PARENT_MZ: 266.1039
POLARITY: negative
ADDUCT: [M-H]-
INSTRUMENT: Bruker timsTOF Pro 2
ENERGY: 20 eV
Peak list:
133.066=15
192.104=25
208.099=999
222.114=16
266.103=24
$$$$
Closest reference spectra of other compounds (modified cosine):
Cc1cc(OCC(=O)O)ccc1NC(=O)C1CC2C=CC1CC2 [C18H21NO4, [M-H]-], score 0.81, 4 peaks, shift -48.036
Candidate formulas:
C13H17NO5 (+1.9 ppm), C11H19F2NO2S (+2.7 ppm), C11H22FNOS2 (-5.6 ppm), C7H18N5O4P (+5.7 ppm), C14H18FNOS (+7.0 ppm); 14 CHNOPSFCl formulas within 10 ppm
Molecular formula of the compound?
C13H17NO5
What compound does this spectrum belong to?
2-[4-(2-methoxypropanamido)-3-methylphenoxy]acetic acid
Can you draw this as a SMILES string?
COC(C)C(=O)Nc1ccc(OCC(=O)O)cc1C
